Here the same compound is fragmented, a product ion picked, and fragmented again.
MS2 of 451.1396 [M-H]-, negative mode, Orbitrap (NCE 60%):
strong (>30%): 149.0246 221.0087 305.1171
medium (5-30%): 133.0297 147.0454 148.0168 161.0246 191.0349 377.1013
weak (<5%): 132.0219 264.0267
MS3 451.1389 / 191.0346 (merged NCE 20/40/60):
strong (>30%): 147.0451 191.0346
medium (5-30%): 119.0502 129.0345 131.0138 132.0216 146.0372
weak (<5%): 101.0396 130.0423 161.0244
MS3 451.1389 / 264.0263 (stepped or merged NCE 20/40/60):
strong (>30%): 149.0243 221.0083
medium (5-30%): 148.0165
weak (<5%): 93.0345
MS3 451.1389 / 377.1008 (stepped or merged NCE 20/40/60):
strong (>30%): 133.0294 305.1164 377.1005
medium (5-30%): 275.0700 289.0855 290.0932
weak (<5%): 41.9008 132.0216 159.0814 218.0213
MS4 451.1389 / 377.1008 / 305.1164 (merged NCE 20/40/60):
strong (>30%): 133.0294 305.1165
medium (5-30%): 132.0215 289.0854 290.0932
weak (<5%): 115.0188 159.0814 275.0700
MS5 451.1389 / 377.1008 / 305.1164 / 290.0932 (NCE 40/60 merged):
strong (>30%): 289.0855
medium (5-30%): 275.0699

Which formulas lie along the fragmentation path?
C25H23O8-, minus C15H16O4 gives C10H7O4-
C25H23O8-, minus C13H15O gives C12H8O7-
C25H23O8-, minus C3H6O2 gives C22H17O6-, minus C2O3 gives C20H17O3-, minus CH3 gives C19H14O3-
1. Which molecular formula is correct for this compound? C25H24O8
2. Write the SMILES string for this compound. COC(=O)C1(Cc2ccc3c(c2)C=CC(C)(C)O3)OC(=O)C(OC)=C1c1ccc(O)c(O)c1
